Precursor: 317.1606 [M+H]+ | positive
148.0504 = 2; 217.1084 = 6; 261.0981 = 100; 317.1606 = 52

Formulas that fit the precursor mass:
C16H20N4O3 (-0.7 ppm), C12H24F3N2O2P (+1.8 ppm), C11H21ClN8O (+2.0 ppm), C9H26ClN6O2P (-3.2 ppm), C10H26Cl2N6O (-3.8 ppm); 20 CHNOPSFCl formulas within 5 ppm
Based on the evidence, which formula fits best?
C16H20N4O3
Any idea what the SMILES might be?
CC(C)(C)OC(=O)N1CCCC1c1nc(-c2ccncc2)no1
Instrument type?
Orbitrap ID-X
CE:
NCE 20%
